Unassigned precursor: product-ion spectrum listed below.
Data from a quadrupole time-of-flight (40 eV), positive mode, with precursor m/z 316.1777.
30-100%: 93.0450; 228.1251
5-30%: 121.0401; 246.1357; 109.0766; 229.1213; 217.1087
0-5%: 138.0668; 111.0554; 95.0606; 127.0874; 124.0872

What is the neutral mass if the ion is [M+H]+? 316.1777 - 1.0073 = 315.1704 Da.
Within 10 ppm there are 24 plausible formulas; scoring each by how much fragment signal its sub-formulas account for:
C13H22FN5O3 -0.8 ppm, 93%
C14H26N3O3P -2.4 ppm, 96%
C16H21N5O2 +2.9 ppm, 100%
C15H26ClN3O2 -3.0 ppm, 85%
C11H22ClN9 +5.6 ppm, 99%
Fragment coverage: C16H21N5O2 equals C11H22ClN9. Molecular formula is C16H21N5O2 (+2.9 ppm, RDBE 9).
Explaining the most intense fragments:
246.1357 C12H16N5O+, loss of C4H6O
228.1251 C12H14N5+, loss of C4H8O2
138.0668 C6H8N3O+, loss of C10H14N2O
121.0401 C6H5N2O+, loss of C10H17N3O
109.0766 C6H9N2+, loss of C10H13N3O2
93.0450 C5H5N2+, loss of C11H17N3O2
Answer: C16H21N5O2, Cc1cnc(C(=O)N2CCCC(c3noc(C(C)C)n3)C2)cn1
